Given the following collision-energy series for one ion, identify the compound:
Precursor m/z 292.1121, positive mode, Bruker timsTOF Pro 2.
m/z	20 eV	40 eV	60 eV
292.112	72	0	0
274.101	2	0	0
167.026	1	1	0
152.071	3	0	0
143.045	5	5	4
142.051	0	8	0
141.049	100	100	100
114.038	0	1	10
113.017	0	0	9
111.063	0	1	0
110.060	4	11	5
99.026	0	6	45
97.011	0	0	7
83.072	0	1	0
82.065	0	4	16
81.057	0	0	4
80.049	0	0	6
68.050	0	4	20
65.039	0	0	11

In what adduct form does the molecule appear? [M+H]+
Which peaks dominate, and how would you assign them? 141.049 C6H9N2S+; 110.060 C6H8NO+; 82.065 C5H8N+; 68.050 C4H6N+
What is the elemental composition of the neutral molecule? C14H17N3O2S
What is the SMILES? Cc1noc(C)c1CCC(=O)Nc1nc2c(s1)CCC2
